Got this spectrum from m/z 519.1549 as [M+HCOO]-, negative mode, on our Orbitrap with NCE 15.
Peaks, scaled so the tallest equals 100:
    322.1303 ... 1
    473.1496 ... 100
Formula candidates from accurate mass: C24H23N6O3P (-0.5 ppm), C25H23ClN6O2 (-0.9 ppm), C23H27F4O4P (-3.4 ppm), C22H31FO6S2 (+4.4 ppm), C15H30Cl2FN8O2P (-4.9 ppm); 166 CHNOPSFCl formulas within 5 ppm
Based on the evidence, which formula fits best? C25H23ClN6O2
Equivalents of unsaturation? 17
Give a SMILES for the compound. O=C(CCCc1nnc2c(=O)n(-c3ccc(Cl)cc3)ccn12)NCCc1c[nH]c2ccccc12
Identified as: 4-[7-(4-CHLOROPHENYL)-8-OXO-7H,8H-[1,2,4]TRIAZOLO[4,3-A]PYRAZIN-3-YL]-N-[2-(1H-INDOL-3-YL)ETHYL]BUTANAMIDE
